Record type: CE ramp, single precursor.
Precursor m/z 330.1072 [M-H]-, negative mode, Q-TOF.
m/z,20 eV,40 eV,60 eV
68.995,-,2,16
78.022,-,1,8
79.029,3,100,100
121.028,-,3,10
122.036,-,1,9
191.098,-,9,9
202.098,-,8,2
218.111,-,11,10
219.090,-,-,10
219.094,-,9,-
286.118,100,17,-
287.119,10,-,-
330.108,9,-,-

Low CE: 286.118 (C13H15F3N3O-) most intense. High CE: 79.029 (C4H3N2-) most intense.
Q: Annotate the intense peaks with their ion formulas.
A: 286.118 C13H15F3N3O-; 121.028 C5H4F3-; 79.029 C4H3N2-; 68.995 CF3-
Q: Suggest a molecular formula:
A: C14H16F3N3O3
Q: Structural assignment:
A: O=C(O)c1cnc(C(=O)NC(C2CCCCC2)C(F)(F)F)cn1
